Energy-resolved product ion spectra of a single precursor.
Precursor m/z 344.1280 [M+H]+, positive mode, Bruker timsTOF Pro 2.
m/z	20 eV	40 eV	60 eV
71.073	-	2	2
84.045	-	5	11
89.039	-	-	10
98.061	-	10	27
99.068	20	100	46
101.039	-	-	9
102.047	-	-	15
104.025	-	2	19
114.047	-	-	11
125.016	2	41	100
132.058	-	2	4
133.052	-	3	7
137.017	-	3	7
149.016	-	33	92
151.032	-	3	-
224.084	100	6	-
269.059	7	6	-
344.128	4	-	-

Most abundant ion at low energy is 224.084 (C12H15ClNO+); at high energy it is 125.016 (C7H6Cl+).
Note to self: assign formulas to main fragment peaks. 224.084 C12H15ClNO+, 149.016 C9H6Cl+, 125.016 C7H6Cl+, 114.047 C9H6+, 104.025 C5H2N3+, 102.047 C8H6+, 98.061 C5H8NO+, 89.039 C7H5+. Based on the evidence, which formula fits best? C17H18ClN5O. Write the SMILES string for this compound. CN1CCOC(C(Nc2cnc(C#N)cn2)c2ccc(Cl)cc2)C1.
